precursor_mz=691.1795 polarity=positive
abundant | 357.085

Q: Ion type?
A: [2M+Na]+
Q: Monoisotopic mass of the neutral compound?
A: 334.0954
Q: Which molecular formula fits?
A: C19H14N2O4
Q: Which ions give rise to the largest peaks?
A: 357.085 C19H14N2NaO4+
Q: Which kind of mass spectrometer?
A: Bruker timsTOF Pro 2
Q: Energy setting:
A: 40 eV
Q: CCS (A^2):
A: 247.9
